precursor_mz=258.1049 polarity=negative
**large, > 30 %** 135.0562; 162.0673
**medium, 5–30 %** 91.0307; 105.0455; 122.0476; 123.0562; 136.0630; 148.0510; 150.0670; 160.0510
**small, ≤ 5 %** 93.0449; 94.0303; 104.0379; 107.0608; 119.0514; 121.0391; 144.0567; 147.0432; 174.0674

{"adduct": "[M-H]-", "formula": "C11H15F2N3O2", "fragments": "162.0673 C8H8N3O-; 150.0670 C7H8N3O-; 148.0510 C7H6N3O-; 135.0562 C7H7N2O-; 123.0562 C6H7N2O-; 122.0476 C6H6N2O-; 105.0455 C6H5N2-; 91.0307 C5H3N2-", "groups": "alcohol; tertiary amine; pyrimidine", "smiles": "Cc1nc(O)c2c(n1)CN(CC(C)(O)C(F)F)C2", "instrument": "Bruker timsTOF Pro 2", "collision_energy": "60 eV", "ccs": "157.5"}
